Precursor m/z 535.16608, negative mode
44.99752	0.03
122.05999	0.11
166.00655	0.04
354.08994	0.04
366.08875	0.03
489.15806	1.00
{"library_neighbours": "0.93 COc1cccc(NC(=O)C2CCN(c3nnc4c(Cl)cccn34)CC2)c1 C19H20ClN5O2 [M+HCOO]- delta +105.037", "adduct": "[M+HCOO]-", "candidate_formulas": "C34H22N2O2 (-0.5 ppm), C25H34Cl2F2OS (+0.7 ppm), C26H26N4O4S (+0.8 ppm), C28H28Cl2N4 (-2.5 ppm); 187 CHNOPSFCl formulas within 5 ppm", "formula": "C26H26N4O4S", "fragments": "489.15806 C26H25N4O4S-", "neutral_losses": "CH2O2 (formic acid from the adduct) to 489.15806", "class": "Organoheterocyclic compounds > Thienopyrimidines", "name": "N-(3-METHOXYPHENYL)-1-[3-(3-METHOXYPHENYL)-4-OXO-3H,4H-THIENO[3,2-D]PYRIMIDIN-2-YL]PIPERIDINE-3-CARBOXAMIDE", "smiles": "COc1cccc(NC(=O)C2CCCN(c3nc4ccsc4c(=O)n3-c3cccc(OC)c3)C2)c1", "instrument": "Orbitrap ID-X", "collision_energy": "20% (normalized)"}
